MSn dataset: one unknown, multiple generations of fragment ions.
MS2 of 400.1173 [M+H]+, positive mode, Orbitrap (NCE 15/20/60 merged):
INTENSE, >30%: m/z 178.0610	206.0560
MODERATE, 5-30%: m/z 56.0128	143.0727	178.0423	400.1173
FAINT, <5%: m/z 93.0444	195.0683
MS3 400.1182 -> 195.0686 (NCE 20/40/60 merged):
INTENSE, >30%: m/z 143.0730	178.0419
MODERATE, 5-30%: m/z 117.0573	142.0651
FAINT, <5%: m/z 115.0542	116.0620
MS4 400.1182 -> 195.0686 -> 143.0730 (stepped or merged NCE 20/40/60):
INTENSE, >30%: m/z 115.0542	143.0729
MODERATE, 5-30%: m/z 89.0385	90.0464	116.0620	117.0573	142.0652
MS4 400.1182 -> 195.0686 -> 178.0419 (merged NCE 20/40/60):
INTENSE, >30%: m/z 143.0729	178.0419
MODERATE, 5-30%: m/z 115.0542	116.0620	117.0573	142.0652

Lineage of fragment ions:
C19H19ClN5O3+ -(C9H7N3O3)-> C10H12ClN2+ -(ClH3N)-> C10H9N+
C19H19ClN5O3+ -(C9H7N3O3)-> C10H12ClN2+ -(H3N)-> C10H9ClN+
formula	C19H18ClN5O3
smiles	Cc1nn(CC(=O)NCCc2c[nH]c3ccc(Cl)cc23)c(=O)c2noc(C)c12
name	N-[2-(5-CHLORO-1H-INDOL-3-YL)ETHYL]-2-{3,4-DIMETHYL-7-OXO-6H,7H-[1,2]OXAZOLO[3,4-D]PYRIDAZIN-6-YL}ACETAMIDE
